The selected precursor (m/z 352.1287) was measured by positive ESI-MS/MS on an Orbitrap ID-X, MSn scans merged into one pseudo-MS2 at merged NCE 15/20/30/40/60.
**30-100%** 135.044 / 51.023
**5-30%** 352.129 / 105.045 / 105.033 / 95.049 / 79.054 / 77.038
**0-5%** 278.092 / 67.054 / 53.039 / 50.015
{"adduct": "[M+H]+", "formula": "C19H17N3O4", "fragments": "135.044 C8H7O2+; 95.049 C6H7O+; 77.038 C6H5+", "smiles": "CCOC(=O)c1nc(NCc2ccc3c(c2)OCO3)c2ccccc2n1", "name": "ETHYL 4-{[(2H-1,3-BENZODIOXOL-5-YL)METHYL]AMINO}QUINAZOLINE-2-CARBOXYLATE"}
